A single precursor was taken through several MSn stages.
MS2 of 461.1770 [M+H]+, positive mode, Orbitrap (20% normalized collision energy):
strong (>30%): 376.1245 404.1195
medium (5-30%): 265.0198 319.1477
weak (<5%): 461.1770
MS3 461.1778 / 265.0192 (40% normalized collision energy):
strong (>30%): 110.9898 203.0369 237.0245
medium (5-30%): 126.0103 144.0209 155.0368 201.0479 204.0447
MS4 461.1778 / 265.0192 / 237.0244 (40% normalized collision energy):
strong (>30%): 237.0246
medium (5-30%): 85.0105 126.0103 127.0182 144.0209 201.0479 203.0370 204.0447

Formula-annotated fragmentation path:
C23H30ClN4O2S+, minus C11H20N2O gives C12H10ClN2OS+, minus CO gives C11H10ClN2S+
Elemental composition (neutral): C23H29ClN4O2S. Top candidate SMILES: Cc1ncc(Cl)cc1NCc1ccc(C(=O)NC(CC2CCCC2)C(=O)NC2CC2)s1.
